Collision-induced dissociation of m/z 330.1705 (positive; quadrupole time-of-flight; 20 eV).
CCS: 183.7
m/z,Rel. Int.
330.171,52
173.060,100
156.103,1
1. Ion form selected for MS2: [M+H]+
2. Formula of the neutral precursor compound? C19H23NO4
3. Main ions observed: 173.060 C11H9O2+
4. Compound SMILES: CCc1ccc2occ(C(=O)N3CCC(CC(=O)OC)CC3)c2c1
